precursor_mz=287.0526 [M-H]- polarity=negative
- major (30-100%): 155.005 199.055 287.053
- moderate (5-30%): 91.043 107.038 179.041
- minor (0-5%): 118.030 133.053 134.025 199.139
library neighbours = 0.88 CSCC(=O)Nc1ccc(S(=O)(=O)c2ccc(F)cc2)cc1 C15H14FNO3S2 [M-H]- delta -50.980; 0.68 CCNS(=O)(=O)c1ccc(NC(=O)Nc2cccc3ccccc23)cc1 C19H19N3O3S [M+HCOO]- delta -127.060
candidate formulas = C11H16N2O3S2 (-1.2 ppm), C11H10F6O2 (+4.8 ppm), C8H9FN6O5 (-6.8 ppm), C16H13FO2S (-7.5 ppm), C6H14ClFN6O2S (+9.5 ppm); 56 CHNOPSFCl formulas within 10 ppm
formula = C11H16N2O3S2
fragments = 199.055 C8H11N2O2S-, 155.005 C6H5NO2S-, 91.043 C6H5N-
smiles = O=S(=O)(c1ccc(NC(=O)CSC)cc1)N(C)C
instrument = Bruker timsTOF Pro 2
collision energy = 20/40/60 eV combined
ccs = 166.8
